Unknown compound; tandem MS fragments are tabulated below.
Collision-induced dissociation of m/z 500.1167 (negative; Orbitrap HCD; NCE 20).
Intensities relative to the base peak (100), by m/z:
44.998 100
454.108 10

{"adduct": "[M+HCOO]-", "formula": "C22H22ClN5O2S", "smiles": "Cc1nnc2n1-c1sc(CCC(=O)N3CCOCC3)cc1C(c1ccccc1Cl)=NC2", "name": "Apafant"}
